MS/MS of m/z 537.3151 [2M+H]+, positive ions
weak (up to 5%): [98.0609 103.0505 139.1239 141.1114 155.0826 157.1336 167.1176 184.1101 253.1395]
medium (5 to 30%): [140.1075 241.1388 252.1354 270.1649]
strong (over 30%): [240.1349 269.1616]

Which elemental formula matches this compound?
C12H20N4O3
Which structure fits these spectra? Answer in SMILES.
CC(CNC(=O)C1CNC(=O)N1)CN1CCCC1=O
Which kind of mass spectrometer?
Bruker timsTOF Pro 2
CE:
40 eV
CCS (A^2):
220.3
